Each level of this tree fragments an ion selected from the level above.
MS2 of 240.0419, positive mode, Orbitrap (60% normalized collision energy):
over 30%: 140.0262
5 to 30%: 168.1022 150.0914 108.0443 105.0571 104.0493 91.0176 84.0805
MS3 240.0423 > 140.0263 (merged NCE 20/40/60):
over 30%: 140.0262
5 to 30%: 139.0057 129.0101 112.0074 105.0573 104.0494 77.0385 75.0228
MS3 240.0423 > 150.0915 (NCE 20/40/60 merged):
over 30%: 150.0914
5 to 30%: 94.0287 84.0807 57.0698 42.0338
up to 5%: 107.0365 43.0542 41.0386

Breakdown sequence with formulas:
C11H11ClNO3+ -(C4H4O3)-> C7H7ClN+
adduct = [M+H]+
formula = C11H10ClNO3
smiles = O=C(O)C1CC(=O)N(c2cccc(Cl)c2)C1
